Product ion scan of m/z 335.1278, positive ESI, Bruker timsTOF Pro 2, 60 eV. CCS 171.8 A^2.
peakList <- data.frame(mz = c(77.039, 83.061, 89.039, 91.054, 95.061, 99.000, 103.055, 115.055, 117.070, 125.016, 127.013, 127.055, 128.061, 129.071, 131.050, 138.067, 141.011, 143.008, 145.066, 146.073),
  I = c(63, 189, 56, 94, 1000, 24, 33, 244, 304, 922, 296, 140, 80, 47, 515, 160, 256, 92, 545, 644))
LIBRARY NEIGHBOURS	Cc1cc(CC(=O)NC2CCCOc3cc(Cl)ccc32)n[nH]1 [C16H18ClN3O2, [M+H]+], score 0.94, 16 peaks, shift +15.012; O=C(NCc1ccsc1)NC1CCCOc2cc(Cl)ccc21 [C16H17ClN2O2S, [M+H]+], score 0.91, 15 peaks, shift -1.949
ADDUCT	[M+H]+
FORMULA	C16H19ClN4O2
PRECURSOR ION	C16H20ClN4O2+
FRAGMENTS	145.066 C10H9O+, 125.016 C7H6Cl+, 95.061 C5H7N2+
RDBE	9
SMILES	N(Cc1cnn(C)c1)C(=O)NC1CCCOc2cc(Cl)ccc21
